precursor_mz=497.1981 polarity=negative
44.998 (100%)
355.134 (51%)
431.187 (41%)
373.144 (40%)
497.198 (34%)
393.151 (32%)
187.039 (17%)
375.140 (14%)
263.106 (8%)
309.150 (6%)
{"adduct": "[M+HCOO]-", "neutral_mass": "452.2010", "formula": "C24H30F2O6", "fragments": "431.187 C24H28FO6-", "class": "Steroids and steroid derivatives / Hydroxysteroids", "smiles": "C12(C)CC(O)C3(F)C(CC(F)C4=CC(=O)C=CC43C)C1CC1OC(C)(C)OC12C(=O)CO", "name": "Fluocinolone acetonide", "instrument": "Orbitrap ID-X", "collision_energy": "merged NCE 20/30/60"}
